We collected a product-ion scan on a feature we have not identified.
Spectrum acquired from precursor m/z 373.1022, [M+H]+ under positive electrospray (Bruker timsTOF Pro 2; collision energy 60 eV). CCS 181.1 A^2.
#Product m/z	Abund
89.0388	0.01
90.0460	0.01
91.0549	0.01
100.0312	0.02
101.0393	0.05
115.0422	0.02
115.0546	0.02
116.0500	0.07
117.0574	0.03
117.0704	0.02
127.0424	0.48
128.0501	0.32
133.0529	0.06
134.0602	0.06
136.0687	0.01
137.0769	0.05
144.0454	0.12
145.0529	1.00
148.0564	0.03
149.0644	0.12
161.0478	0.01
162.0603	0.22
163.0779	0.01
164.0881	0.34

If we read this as [M+H]+, the neutral should be 373.1022 - 1.0073 = 372.0949 Da.
Of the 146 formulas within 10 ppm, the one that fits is C19H17FN2O3S (+1.4 ppm, RDBE 12).
Candidate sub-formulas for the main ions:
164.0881 C10H11FN+, loss of C9H7NO3S
148.0564 C9H7FN+, loss of C10H11NO3S
137.0769 C9H10F+, loss of C10H8N2O3S
117.0574 C8H7N+, loss of C11H11FNO3S
116.0500 C8H6N+, loss of C11H12FNO3S
Everything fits Cc1cc(F)cc2c1CN(S(=O)(=O)c1ccc3[nH]c(=O)ccc3c1)CC2, a C19H17FN2O3S molecule.
